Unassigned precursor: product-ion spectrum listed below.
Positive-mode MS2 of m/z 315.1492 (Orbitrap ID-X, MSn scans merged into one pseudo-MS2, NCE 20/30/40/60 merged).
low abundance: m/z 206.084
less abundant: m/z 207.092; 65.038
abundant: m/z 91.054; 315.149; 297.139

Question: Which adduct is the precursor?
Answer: [M+H]+
Question: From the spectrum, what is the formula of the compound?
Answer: C21H18N2O
Question: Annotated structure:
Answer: OC(c1ccccc1)c1nc2ccccc2n1Cc1ccccc1
